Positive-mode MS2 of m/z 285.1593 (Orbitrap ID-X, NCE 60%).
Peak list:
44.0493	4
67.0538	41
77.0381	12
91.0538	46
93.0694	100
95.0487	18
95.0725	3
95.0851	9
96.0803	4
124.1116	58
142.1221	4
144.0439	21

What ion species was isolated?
[M+H]+
Composition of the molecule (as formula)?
C17H20N2O2
Molecule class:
Indoles and derivatives / Indolecarboxylic acids and derivatives
List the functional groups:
ester; tertiary amine; benzene ring; indole; piperidine; pyrrolidine
What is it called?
tropisetron
Propose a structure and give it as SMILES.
CN1C2CCC1CC(OC(=O)c1c[nH]c3ccccc13)C2
